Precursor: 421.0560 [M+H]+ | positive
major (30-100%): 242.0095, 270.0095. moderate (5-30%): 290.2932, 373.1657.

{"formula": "C19H18BrFN2O3", "precursor_ion": "C19H19BrFN2O3+", "smiles": "O=C(CN1C(=O)C2C3C=CC(C3)C2C1=O)NCCc1ccc(F)c(Br)c1", "instrument": "Bruker timsTOF Pro 2", "collision_energy": "stepped 20/40/60 eV", "ccs": "196.1"}
